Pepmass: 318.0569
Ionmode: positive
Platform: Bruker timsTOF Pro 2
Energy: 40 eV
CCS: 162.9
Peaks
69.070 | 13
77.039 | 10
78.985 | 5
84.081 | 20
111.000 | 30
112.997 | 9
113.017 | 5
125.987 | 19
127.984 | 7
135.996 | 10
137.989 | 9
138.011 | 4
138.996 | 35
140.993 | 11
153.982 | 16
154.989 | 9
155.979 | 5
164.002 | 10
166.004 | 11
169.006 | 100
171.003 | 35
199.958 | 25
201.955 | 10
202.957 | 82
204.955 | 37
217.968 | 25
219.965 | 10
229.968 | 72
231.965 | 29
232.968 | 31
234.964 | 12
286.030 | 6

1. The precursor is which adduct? [M+H]+
2. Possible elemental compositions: C8H13F2N3O6S (+1.0 ppm), C13H16ClNO4S (+2.4 ppm), C11H15N3O4S2 (-2.4 ppm), C9H16ClNO9 (-5.5 ppm), C14H14F3NS2 (-7.4 ppm); 70 CHNOPSFCl formulas within 10 ppm
3. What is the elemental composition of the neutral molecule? C13H16ClNO4S
4. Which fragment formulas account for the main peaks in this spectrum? 232.968 C8H6ClO4S+; 229.968 C8H5ClNO3S+; 217.968 C7H5ClNO3S+; 202.957 C7H4ClO3S+; 199.958 C7H3ClNO2S+; 169.006 C8H6ClO2+; 138.996 C7H4ClO+; 111.000 C6H4Cl+
5. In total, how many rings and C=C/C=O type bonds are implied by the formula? 6
6. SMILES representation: COC(=O)c1ccc(Cl)cc1S(=O)(=O)N1CCCCC1
7. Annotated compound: methyl 4-chloro-2-(piperidine-1-sulfonyl)benzoate
